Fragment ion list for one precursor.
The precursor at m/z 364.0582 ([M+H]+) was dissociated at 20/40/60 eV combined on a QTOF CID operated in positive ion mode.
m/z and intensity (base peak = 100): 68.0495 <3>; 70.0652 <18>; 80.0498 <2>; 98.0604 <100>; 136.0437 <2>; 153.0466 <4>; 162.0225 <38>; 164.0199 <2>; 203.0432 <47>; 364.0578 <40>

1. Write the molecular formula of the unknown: C13H12F3N3O4S
2. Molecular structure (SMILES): CN1CCC(c2nc(-c3cc(OC(F)F)ccc3F)no2)S1(=O)=O
